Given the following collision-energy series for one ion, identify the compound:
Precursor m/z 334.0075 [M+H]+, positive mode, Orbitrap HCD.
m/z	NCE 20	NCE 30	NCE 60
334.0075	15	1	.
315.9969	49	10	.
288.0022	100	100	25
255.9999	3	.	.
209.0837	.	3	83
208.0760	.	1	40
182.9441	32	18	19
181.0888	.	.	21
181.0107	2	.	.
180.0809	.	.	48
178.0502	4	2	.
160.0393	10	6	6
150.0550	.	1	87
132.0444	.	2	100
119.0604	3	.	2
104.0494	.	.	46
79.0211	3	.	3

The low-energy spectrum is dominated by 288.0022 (C14H11BrNO+), the high-energy spectrum by 132.0444 (C8H6NO+).
Can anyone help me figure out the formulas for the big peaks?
315.9969 C15H11BrNO2+; 288.0022 C14H11BrNO+; 209.0837 C14H11NO+; 208.0760 C14H10NO+; 182.9441 C7H4BrO+; 181.0888 C13H11N+; 180.0809 C13H10N+; 160.0393 C9H6NO2+
Top-ranked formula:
C15H12BrNO3
Predicted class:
Benzene and substituted derivatives / Benzophenones
Give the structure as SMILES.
Nc1c(CC(=O)O)cccc1C(=O)c1ccc(Br)cc1
Compound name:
Bromfenac
